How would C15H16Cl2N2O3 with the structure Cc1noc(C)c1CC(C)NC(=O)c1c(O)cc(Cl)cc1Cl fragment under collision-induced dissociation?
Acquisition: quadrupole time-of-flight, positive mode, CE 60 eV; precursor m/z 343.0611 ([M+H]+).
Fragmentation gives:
large: [188.9513 132.9617 96.0819 80.0499 81.0573]
medium: [94.0662 95.0730 96.9848 68.0501 77.0389]
